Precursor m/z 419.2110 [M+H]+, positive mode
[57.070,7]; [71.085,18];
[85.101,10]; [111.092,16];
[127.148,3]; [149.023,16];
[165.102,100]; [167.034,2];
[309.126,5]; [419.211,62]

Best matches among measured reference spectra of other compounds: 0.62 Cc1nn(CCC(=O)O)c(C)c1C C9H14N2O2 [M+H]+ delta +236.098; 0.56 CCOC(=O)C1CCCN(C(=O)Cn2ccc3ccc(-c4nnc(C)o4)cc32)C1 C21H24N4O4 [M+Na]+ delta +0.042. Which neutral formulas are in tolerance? C21H30N4O3S (-0.3 ppm), C16H33F3N4OS2 (-2.5 ppm), C21H33ClF2N2S (+3.9 ppm); 62 CHNOPSFCl formulas within 5 ppm. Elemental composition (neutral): C21H30N4O3S. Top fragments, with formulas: 309.126 C15H21N2O3S+, 165.102 C9H13N2O+, 111.092 C6H11N2+. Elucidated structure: Cc1ccc(S(=O)(=O)N2CCN(C(=O)CCn3nc(C)c(C)c3C)CC2)cc1C. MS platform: Orbitrap ID-X. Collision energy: NCE 20%.
